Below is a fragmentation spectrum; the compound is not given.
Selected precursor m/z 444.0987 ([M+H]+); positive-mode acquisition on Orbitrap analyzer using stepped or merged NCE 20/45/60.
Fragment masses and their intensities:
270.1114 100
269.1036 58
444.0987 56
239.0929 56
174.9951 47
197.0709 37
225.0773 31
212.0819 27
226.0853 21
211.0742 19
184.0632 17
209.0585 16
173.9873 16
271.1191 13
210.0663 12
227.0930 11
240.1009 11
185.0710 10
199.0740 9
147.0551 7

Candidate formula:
C21H19Cl2N5O2
Compound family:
Indazoles
Any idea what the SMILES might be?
CC(Oc1ccc2[nH]nc(C=Cc3cnn(CCO)c3)c2c1)c1c(Cl)cncc1Cl
